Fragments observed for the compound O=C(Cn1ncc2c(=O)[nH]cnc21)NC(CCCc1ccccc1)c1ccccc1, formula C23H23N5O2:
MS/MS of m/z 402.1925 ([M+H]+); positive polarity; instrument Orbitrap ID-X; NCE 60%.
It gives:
91.054 : 42 "C7H7+", 116.062 : 4 "C9H8+", 117.070 : 6 "C9H9+", 129.070 : 6 "C10H9+", 131.085 : 100 "C10H11+", 137.045 : 9 "C5H5N4O+", 149.045 : 18 "C6H5N4O+", 194.067 : 4 "C7H8N5O2+"
